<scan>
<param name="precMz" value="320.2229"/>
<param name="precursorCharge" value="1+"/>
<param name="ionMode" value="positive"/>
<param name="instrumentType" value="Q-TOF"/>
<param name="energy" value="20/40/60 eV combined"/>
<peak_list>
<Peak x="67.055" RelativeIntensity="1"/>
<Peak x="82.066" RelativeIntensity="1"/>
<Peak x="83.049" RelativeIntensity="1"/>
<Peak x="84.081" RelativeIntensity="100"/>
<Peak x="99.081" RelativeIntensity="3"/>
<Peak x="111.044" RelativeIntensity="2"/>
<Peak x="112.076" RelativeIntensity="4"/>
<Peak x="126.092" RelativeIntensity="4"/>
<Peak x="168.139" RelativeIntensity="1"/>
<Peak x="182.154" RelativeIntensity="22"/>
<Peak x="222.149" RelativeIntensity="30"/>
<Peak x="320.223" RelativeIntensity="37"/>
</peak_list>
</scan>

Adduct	[M+H]+
Neutral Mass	319.2147
Precursor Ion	C19H30NO3+
Fragments	222.149 C13H20NO2+, 182.154 C11H20NO+, 126.092 C7H12NO+, 112.076 C6H10NO+, 99.081 C6H11O+, 84.081 C5H10N+
Diagnostic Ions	84.081 = tetrahydropyridinium (piperidine type)
Formula	C19H29NO3
Rdbe	6
Groups	amide, benzene ring, piperidine
Smiles	CCOc1ccccc1OC1CCN(C(=O)CC(C)(C)C)CC1
